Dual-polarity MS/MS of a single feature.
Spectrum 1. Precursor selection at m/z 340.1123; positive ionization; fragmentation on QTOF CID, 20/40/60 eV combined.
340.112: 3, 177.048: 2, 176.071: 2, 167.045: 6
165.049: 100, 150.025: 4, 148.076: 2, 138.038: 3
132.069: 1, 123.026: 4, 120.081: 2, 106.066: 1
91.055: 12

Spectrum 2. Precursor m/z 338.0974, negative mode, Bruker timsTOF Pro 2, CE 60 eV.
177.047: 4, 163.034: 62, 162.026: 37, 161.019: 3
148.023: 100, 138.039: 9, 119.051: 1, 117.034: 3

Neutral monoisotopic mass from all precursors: 339.1050 from 340.1123 as [M+H]+; 339.1047 from 338.0974 as [M-H]-.
Question: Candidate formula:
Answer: C18H17N3O2S
Question: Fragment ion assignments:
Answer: from the [M+H]+ precursor, 165.049 C8H9N2S+; 150.025 C7H6N2S+; 91.055 C7H7+
Question: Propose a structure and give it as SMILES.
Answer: Cc1cccc2sc(NC(=O)CNC(=O)Cc3ccccc3)nc12
